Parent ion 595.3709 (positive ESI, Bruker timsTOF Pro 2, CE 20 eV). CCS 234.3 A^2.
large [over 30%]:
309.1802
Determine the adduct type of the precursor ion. [2M+Na]+. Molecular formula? C15H22N6. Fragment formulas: 309.1802 C15H22N6Na+. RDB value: 8.
